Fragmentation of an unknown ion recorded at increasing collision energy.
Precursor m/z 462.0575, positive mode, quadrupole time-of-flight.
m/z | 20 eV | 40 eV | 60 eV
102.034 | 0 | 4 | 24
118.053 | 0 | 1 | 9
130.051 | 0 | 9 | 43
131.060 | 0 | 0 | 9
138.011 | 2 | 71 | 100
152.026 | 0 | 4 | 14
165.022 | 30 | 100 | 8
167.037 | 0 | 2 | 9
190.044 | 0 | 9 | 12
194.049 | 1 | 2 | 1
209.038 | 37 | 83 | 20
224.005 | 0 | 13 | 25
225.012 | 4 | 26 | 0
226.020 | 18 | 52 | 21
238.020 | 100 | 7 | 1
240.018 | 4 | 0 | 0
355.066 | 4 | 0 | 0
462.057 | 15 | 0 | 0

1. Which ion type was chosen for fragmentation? [M+H]+
2. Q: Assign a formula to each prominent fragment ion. 238.020 C10H9ClN3S+; 226.020 C9H9ClN3S+; 224.005 C9H7ClN3S+; 190.044 C9H8N3S+
3. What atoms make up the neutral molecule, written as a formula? C18H16ClN7O2S2
4. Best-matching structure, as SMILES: Cn1c(SCc2nnnn2-c2ccc(S(C)(=O)=O)cc2)nnc1-c1ccccc1Cl
